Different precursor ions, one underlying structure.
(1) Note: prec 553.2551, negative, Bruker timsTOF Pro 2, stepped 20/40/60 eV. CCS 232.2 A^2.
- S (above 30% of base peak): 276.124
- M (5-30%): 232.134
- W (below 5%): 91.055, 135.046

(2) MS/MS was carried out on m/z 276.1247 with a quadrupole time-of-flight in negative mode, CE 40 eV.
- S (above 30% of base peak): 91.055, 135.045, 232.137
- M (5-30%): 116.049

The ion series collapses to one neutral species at 277.1312 from 553.2551 as [2M-H]-, 277.1320 from 276.1247 as [M-H]-.
Top-ranked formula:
C15H19NO4
Interpreted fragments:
from the [2M-H]- precursor, 276.124 C15H18NO4-; 232.134 C14H18NO2-; 91.055 C7H7-
Structure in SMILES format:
CC1(NC(=O)Cc2cccc(C(=O)O)c2)CCOCC1
